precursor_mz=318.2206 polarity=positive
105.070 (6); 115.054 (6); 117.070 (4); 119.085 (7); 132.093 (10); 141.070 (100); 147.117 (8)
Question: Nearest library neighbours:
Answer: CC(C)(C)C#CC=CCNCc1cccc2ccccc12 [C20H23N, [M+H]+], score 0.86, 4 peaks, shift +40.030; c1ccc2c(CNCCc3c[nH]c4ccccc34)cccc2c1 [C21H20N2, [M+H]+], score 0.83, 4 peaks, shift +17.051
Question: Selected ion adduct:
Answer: [M+H]+
Question: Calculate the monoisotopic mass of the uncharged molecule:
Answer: 317.2143
Question: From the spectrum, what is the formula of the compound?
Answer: C23H27N
Question: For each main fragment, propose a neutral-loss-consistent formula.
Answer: 147.117 C11H15+; 141.070 C11H9+; 132.093 C10H12+; 119.085 C9H11+; 115.054 C9H7+
Question: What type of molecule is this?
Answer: Benzenoids / Naphthalenes
Question: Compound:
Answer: butenafine
Question: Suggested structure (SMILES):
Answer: CN(Cc1ccc(C(C)(C)C)cc1)Cc1cccc2ccccc12
Question: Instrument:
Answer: Orbitrap ID-X
Question: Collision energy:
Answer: NCE 60%
